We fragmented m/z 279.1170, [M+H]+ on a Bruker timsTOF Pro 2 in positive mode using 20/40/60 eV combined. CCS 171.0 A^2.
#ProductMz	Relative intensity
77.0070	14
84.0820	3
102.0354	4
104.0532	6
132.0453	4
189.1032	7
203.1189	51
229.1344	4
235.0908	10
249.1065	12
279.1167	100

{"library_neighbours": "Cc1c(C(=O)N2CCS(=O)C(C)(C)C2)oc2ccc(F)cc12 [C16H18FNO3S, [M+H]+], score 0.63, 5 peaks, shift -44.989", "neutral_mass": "278.1089", "candidate_formulas": "C9H13F3N6O (-2.1 ppm), C14H18N2O2S (+3.0 ppm), C6H17ClF2N6O2 (+9.9 ppm); 28 CHNOPSFCl formulas within 10 ppm", "formula": "C14H18N2O2S", "precursor_ion": "C14H19N2O2S+", "smiles": "N#Cc1ccc(OCCCN2CCS(=O)CC2)cc1"}
